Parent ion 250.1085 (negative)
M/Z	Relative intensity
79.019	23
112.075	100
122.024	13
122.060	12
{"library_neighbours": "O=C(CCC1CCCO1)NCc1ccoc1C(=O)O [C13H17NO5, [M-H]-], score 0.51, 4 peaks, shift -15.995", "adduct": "[M-H]-", "formula": "C13H17NO4", "fragments": "122.060 C7H8NO-, 122.024 C6H4NO2-, 112.075 C6H10NO-, 79.019 C5H3O-", "groups": "carboxylic acid, amide, furan", "smiles": "Cc1oc(CN(C)C(=O)C2CC2C)cc1C(=O)O", "instrument": "Bruker timsTOF Pro 2", "collision_energy": "60 eV", "ccs": "178.8"}
